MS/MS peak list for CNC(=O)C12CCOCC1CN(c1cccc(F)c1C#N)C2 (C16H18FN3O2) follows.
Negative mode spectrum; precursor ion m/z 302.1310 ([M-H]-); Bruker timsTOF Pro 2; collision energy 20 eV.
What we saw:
++ (5-30%): 126.094 [C7H12NO-]; 227.099 [C14H12FN2-] | +++ (30-100%): 135.037 [C7H4FN2-]; 154.088 [C8H12NO2-]; 215.100 [C13H12FN2-]; 245.110 [C14H14FN2O-]; 302.132 [C16H17FN3O2-]
Ion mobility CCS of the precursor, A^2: 171.6
